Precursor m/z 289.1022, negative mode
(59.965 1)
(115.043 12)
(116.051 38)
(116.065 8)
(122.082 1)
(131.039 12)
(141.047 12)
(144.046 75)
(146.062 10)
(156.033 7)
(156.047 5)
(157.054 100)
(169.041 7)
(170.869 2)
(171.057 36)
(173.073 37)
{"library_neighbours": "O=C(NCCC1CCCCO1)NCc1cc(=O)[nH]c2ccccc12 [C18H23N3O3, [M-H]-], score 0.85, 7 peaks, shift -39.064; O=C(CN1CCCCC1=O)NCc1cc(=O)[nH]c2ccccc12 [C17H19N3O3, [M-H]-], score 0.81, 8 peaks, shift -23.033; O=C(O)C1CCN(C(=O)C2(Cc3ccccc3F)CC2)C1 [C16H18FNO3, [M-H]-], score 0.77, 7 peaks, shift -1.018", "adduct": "[M-H]-", "candidate_formulas": "C11H21ClF2O4 (-0.6 ppm), C7H20ClFN6OS (+1.0 ppm), C15H18N2O2S (+2.0 ppm), C12H17ClF2N4 (-5.2 ppm), C11H18N2O7 (-6.6 ppm); 37 CHNOPSFCl formulas within 10 ppm", "formula": "C15H18N2O2S", "fragments": "157.054 C10H7NO-, 144.046 C9H6NO-, 116.051 C8H6N-", "smiles": "CSC(C)CC(=O)NCc1cc(=O)[nH]c2ccccc12", "instrument": "Bruker timsTOF Pro 2", "collision_energy": "60 eV", "ccs": "174.5"}
